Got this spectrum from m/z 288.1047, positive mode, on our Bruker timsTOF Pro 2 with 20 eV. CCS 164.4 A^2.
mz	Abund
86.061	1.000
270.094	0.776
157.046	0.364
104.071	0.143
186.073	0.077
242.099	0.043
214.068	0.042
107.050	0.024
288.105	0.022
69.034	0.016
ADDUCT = [M+H]+
FORMULA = C13H15F2NO4
SMILES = CC(CNC(=O)Cc1ccc(OC(F)F)cc1)C(=O)O
NAME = 3-{2-[4-(difluoromethoxy)phenyl]acetamido}-2-methylpropanoic acid
